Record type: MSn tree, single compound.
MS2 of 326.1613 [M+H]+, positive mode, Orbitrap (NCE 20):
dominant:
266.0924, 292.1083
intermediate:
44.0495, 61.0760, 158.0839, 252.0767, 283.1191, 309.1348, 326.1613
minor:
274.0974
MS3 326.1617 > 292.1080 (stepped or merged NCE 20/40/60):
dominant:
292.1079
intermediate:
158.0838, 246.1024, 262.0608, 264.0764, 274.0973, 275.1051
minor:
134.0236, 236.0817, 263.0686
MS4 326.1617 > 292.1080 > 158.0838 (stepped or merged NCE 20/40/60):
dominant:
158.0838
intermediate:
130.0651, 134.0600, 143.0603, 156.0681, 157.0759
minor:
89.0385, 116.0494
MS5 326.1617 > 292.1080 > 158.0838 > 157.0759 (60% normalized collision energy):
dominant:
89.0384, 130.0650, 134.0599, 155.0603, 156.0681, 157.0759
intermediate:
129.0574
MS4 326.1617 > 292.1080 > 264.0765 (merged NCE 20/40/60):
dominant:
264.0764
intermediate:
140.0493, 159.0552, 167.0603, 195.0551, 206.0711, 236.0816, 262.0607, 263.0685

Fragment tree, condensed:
C17H20N5O2+ -(H6N2)-> C17H14N3O2+ -(C7H4NO2)-> C10H10N2+ -(H)-> C10H9N2+
C17H20N5O2+ -(H6N2)-> C17H14N3O2+ -(C2H4)-> C15H10N3O2+
Formula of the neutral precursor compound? C17H19N5O2. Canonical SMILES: NCCNc1ccc(NCCN)c2c1C(=O)c1ccncc1C2=O. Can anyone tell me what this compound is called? Pixantrone.
